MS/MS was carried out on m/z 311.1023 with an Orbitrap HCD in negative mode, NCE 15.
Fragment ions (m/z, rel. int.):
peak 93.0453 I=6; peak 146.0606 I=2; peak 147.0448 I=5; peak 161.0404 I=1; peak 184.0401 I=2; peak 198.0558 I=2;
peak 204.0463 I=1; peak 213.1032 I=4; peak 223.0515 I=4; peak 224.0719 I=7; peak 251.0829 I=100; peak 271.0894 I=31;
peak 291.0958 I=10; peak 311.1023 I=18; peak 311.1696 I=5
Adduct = [M-H]-
Precursor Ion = C15H14F3N2O2-
Formula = C15H15F3N2O2
Smiles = c1ccc2c(c1)OC(C(F)(F)F)C(C(=O)NCCCC#N)C2
Name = rac-(2R,3R)-N-(3-cyanopropyl)-2-(trifluoromethyl)-3,4-dihydro-2H-1-benzopyran-3-carboxamide
